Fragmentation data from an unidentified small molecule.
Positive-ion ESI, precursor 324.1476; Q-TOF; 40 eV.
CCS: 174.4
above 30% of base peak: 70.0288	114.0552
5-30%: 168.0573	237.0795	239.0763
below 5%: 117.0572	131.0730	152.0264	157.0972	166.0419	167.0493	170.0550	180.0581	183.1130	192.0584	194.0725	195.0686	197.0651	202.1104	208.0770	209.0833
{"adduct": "[M+H]+", "neutral_mass": "323.1401", "formula": "C16H22ClN3O2", "groups": "aniline nitrogen, urea, benzene ring, piperazine, morpholine, aryl chloride", "name": "4-[4-(3-chloro-2-methylphenyl)piperazine-1-carbonyl]morpholine", "smiles": "Cc1c(Cl)cccc1N1CCN(C(=O)N2CCOCC2)CC1"}
